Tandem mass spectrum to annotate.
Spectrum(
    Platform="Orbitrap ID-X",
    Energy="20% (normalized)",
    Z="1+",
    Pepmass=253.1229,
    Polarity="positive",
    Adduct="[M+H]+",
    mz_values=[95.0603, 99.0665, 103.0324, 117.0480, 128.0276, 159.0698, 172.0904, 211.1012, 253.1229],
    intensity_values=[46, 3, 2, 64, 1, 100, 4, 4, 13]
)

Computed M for [M+H]+: 253.1229 - 1.0073 = 252.1156
A 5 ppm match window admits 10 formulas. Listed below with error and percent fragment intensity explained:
C10H16N6S -0.4 ppm, 100%
C7H14F2N6O2 +3.9 ppm, 22%
C7H17FN6OS -4.9 ppm, 98%
C9H20N2O4S +4.9 ppm, 29%
Most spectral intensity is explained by C10H16N6S; it sits at -0.4 ppm with RDBE 6.
Interpretation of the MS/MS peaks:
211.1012 C9H15N4S+, loss of CH2N2
172.0904 C7H14N3S+, loss of C3H3N3
159.0698 C5H11N4S+, loss of C5H6N2
117.0480 C4H9N2S+, loss of C6H8N4
99.0665 C3H7N4+, loss of C7H10N2S
95.0603 C5H7N2+, loss of C5H10N4S
Cleaved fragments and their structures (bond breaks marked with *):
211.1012 *C(=NC)NCCSCc1nc[nH]c1C
172.0904 *NCCSCc1nc[nH]c1C
159.0698 *SCCNC(=NC)NC#N
117.0480 *SCCNC(*)=NC
Conclusion: cimetidine, C10H16N6S, CN=C(NC#N)NCCSCc1nc[nH]c1C.
Chemical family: Organoheterocyclic compounds > Azoles > Imidazoles
